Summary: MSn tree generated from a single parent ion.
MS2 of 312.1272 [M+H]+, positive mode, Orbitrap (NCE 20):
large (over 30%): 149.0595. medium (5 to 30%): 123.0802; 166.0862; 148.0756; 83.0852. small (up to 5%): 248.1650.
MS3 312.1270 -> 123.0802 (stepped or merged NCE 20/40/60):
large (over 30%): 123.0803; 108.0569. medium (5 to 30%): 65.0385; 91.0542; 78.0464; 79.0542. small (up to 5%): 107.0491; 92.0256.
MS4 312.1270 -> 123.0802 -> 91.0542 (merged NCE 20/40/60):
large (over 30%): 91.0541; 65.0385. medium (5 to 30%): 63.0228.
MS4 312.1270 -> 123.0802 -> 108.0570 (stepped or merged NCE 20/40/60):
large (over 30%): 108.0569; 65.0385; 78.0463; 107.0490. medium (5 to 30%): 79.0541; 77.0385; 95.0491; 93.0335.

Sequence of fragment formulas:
C15H22NO4S+ -(C7H11NO3S)-> C8H11O+ -(CH4O)-> C7H7+
C15H22NO4S+ -(C7H11NO3S)-> C8H11O+ -(CH3)-> C7H8O+
1. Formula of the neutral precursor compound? C15H21NO4S
2. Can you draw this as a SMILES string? O=S(=O)(NC(=O)c1ccc(OC)cc1C)C1CCCCC1
